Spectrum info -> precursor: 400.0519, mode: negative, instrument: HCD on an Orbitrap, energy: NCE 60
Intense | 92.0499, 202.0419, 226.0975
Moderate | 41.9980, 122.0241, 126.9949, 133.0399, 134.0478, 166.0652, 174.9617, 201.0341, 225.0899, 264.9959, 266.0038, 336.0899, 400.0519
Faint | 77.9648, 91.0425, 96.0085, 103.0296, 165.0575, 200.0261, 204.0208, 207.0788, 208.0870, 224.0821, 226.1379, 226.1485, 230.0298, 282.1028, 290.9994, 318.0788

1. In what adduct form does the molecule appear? [M-H]-
2. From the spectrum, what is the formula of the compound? C19H16ClN3O3S
3. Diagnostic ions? 41.9980 = cyanate
4. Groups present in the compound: amide; aniline nitrogen; sulfonamide; benzene ring; pyridine; aryl chloride
5. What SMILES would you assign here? O=C(NCc1ccccn1)c1ccc(NS(=O)(=O)c2cccc(Cl)c2)cc1
